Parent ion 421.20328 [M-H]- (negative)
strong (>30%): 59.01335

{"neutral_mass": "422.2105", "candidate_formulas": "C23H31FO6 (+0.2 ppm), C20H36Cl2N2O3 (+0.6 ppm), C13H29F3N6O6 (+1.2 ppm), C19H35F5S2 (+1.2 ppm), C20H23FN10 (+3.4 ppm); 56 CHNOPSFCl formulas within 5 ppm", "formula": "C23H31FO6", "class": "Pregnane steroids", "smiles": "CC(=O)OCC(=O)C1(O)CCC2C3CCC4=CC(=O)CCC4(C)C3(F)C(O)CC21C", "name": "Fludrocortisone acetate", "instrument": "Orbitrap ID-X", "collision_energy": "merged NCE 20/30/60"}
